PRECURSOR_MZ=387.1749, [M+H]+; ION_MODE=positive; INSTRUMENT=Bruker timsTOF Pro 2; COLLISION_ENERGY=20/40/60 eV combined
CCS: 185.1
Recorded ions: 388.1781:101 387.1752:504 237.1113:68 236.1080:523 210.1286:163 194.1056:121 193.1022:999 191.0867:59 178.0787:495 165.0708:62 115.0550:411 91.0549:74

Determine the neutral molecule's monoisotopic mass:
386.1664
Report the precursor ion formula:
C21H27N2O3S+
Fragment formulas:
236.1080 C16H14NO+; 193.1022 C15H13+; 178.0787 C14H10+
Annotation, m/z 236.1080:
C16H14NO+
What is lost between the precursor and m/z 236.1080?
C5H13NO2S
Indicative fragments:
91.0549 = benzyl/tropylium
Suggest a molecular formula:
C21H26N2O3S
Double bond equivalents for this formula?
10
What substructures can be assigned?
urea, benzene ring
Translate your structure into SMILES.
CC(C)S(=O)(=O)CCNC(=O)N1Cc2ccccc2C(c2ccccc2)C1
